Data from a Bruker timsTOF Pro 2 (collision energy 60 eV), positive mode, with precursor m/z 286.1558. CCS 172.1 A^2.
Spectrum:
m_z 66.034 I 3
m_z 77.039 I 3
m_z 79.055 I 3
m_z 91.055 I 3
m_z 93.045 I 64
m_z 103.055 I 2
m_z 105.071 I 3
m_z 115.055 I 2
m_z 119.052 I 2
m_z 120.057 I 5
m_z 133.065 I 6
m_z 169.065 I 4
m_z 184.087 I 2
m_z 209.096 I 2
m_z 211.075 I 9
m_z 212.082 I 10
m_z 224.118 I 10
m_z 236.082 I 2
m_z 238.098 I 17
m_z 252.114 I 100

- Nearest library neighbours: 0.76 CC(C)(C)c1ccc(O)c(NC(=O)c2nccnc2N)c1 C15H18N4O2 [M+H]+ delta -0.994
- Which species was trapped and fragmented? [M+H]+
- MolecularFormula: C16H19N3O2
- Which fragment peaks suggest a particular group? 77.039 = phenyl
- SMILES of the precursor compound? c1(O)ccc(C(C)(C)C)cc1NC(=O)c1cnc(C)cn1
- Title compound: N-(5-tert-butyl-2-hydroxyphenyl)-5-methylpyrazine-2-carboxamide
